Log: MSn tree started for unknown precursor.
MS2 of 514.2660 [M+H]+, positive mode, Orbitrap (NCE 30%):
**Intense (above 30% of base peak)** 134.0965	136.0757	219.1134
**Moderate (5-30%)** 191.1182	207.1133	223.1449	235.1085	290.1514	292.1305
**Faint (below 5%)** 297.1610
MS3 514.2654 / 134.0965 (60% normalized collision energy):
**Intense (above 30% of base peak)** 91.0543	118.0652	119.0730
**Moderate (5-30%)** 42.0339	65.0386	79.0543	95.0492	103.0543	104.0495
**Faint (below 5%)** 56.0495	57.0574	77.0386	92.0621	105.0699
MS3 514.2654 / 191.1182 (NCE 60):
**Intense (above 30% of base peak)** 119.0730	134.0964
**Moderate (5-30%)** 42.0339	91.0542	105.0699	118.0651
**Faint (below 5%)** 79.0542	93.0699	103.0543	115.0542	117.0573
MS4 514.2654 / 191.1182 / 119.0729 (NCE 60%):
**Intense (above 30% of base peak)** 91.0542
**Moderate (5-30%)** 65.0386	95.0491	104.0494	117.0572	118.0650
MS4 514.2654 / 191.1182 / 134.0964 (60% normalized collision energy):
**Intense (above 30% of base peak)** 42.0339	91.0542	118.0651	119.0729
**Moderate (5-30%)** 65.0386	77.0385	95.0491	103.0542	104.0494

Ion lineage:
C26H36N5O6+, minus C17H24N4O6 gives C9H12N+
C26H36N5O6+, minus C15H21N3O5 gives C11H15N2O+, minus C3H6NO gives C8H9N+
C26H36N5O6+, minus C15H21N3O5 gives C11H15N2O+, minus C2H3NO gives C9H12N+
FORMULA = C26H35N5O6
CLASS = Carboxylic acids and derivatives / Amino acids, peptides, and analogues
SMILES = CC(NC(=O)C(N)Cc1ccc(O)cc1)C(=O)NCC(=O)N(C)C(Cc1ccccc1)C(=O)NCCO
NAME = DAMGO
